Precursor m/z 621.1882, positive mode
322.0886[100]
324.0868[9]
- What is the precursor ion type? [2M+Na]+
- Theoretical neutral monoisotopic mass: 299.0991
- Suggest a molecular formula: C14H18FNO3S
- Instrument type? Bruker timsTOF Pro 2
- Which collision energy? 20/40/60 eV combined
- Collision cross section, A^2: 229.1
